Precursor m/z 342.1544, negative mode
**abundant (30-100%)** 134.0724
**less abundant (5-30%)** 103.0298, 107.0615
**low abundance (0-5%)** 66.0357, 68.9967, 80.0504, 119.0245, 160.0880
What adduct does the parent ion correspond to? [M-H]-
Exact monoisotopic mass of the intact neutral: 343.1620
MolecularFormula: C15H20F3N5O
What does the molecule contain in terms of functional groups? tertiary amine; urea; piperazine; pyrimidine; trifluoromethyl
Any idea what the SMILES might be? CC1CN(C(=O)Nc2cnc(C3CC3)nc2)CCN1CC(F)(F)F
Q: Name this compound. N-(2-cyclopropylpyrimidin-5-yl)-3-methyl-4-(2,2,2-trifluoroethyl)piperazine-1-carboxamide
Instrument: Bruker timsTOF Pro 2
Energy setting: 60 eV
CCS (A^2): 193.2
